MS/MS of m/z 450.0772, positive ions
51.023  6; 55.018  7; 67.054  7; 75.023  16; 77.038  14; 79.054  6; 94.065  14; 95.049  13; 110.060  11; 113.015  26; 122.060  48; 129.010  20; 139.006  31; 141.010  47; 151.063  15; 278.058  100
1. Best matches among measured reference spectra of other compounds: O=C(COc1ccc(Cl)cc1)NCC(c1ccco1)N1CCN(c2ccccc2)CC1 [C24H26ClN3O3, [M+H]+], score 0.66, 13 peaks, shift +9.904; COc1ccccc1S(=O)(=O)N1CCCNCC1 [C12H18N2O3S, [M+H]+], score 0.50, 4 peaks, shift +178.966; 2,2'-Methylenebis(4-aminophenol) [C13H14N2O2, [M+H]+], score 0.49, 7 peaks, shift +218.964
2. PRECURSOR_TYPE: [M+H]+
3. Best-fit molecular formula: C21H20ClNO6S
4. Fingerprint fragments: 77.038 = phenyl
5. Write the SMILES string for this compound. COc1ccc(S(=O)(=O)C(CNC(=O)COc2ccc(Cl)cc2)c2ccco2)cc1
6. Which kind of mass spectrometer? Orbitrap ID-X, MSn scans merged into one pseudo-MS2
7. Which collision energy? stepped or merged NCE 15/20/40/60
